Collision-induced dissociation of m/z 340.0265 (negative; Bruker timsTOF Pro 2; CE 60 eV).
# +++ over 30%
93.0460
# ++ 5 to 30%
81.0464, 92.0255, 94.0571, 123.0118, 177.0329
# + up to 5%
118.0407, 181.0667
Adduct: [M-H]-
Formula: C14H13Cl2N3O3
Name: methyl 2-(2,4-dichlorophenyl)-2-[(1-methyl-1H-pyrazol-5-yl)formamido]acetate
Smiles: c1(Cl)ccc(C(NC(=O)c2ccnn2C)C(=O)OC)c(Cl)c1
